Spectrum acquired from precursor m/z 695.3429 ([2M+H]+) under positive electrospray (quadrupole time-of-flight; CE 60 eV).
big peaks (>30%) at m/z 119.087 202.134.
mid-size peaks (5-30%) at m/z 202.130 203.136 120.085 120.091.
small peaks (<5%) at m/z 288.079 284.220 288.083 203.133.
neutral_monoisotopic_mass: 347.1667. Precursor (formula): C36H51N6O4S2+. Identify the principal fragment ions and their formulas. 119.087 C9H11+. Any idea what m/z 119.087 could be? C9H11+. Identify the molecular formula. C18H25N3O2S. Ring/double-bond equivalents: 8. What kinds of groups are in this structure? sulfone; benzene ring. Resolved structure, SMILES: Cc1cc(C)cc(CS(=O)(=O)c2nnc(C)n2C2CCCCC2)c1. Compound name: 4-cyclohexyl-3-[(3,5-dimethylphenyl)methanesulfonyl]-5-methyl-4H-1,2,4-triazole.
